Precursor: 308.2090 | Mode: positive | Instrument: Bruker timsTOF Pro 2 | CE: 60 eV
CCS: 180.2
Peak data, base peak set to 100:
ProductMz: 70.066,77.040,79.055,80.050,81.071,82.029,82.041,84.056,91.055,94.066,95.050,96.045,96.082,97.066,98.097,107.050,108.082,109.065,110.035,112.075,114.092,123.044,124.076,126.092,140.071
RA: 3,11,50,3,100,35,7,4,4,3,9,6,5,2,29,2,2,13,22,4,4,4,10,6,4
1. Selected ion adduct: [M+H]+
2. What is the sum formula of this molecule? C15H25N5O2
3. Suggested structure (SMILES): CC1CCC(C(N)=O)CN1C(=O)Nc1cnn(C(C)(C)C)c1
4. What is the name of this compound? N1-(1-tert-butyl-1H-pyrazol-4-yl)-6-methylpiperidine-1,3-dicarboxamide
